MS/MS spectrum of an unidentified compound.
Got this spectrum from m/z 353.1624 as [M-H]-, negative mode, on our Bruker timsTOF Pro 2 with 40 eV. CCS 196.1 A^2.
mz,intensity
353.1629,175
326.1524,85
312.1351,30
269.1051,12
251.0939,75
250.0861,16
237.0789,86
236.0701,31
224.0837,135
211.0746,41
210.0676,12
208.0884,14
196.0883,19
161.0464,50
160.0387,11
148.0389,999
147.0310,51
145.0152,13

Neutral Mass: 354.1692
Fragments: 326.1524 C18H20N3O3-, 251.0939 C14H11N4O-, 237.0789 C13H9N4O-, 224.0837 C13H10N3O-, 147.0310 C6H3N4O-
Neutral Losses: CHN (hydrogen cyanide) to 326.1524
Formula: C19H22N4O3
Smiles: Cc1noc2ncnc(NCc3ccc(COC4CCOCC4)cc3)c12
